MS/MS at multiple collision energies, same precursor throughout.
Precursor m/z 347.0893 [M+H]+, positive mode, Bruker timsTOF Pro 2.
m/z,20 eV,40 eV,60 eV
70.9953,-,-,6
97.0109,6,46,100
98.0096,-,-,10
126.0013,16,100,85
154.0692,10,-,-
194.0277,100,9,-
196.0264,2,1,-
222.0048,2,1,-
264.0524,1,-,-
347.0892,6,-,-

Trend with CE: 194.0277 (C9H8NO2S+) dominant early, 97.0109 (C5H5S+) dominant late.
Fragment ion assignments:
194.0277 C9H8NO2S+; 154.0692 C8H12NS+; 126.0013 C5H4NOS+; 97.0109 C5H5S+
Predicted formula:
C17H18N2O2S2
Proposed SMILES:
c1cscc1CN(C(=O)c1ccc(NC(=O)C2CC2)s1)C1CC1
